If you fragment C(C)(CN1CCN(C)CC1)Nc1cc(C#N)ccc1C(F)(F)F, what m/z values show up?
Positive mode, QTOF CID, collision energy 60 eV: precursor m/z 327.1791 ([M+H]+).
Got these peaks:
DOMINANT (above 30% of base peak)	70.065 98.084 98.096 152.031 159.036 179.042
INTERMEDIATE (5-30%)	83.060 84.081 97.076 111.092 112.100 125.020 126.115 132.025 141.140 207.074
CCS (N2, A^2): 173.2
